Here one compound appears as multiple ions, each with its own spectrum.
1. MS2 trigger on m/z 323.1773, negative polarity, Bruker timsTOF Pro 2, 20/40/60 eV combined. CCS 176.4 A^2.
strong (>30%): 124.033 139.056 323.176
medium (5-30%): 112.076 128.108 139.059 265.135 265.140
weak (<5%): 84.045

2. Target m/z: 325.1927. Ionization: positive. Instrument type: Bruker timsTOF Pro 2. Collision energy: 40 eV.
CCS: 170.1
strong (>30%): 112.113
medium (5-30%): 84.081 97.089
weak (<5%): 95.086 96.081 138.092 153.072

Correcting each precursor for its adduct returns 324.1846 from 323.1773 as [M-H]-, 324.1854 from 325.1927 as [M+H]+.
FORMULA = C17H25FN2O3
FRAGMENTS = from the [M+H]+ precursor, 112.113 C7H14N+; 97.089 C6H11N+; 96.081 C6H10N+; 95.086 C7H11+; 84.081 C5H10N+
NAME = N-[2-(4-fluoro-3-methoxyphenyl)ethyl]-2-(2-hydroxypropan-2-yl)pyrrolidine-1-carboxamide
SMILES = COc1cc(CCNC(=O)N2CCCC2C(C)(C)O)ccc1F
